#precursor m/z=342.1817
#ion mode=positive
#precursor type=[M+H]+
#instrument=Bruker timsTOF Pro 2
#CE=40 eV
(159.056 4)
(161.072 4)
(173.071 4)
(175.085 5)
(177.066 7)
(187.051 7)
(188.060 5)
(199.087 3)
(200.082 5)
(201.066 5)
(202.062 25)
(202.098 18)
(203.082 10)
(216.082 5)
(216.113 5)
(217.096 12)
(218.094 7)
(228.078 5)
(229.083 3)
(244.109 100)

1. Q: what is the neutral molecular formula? C19H23N3O3
2. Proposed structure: Cc1noc2nc(C3CC3)cc(C(=O)N3CCOC4CCCCC43)c12
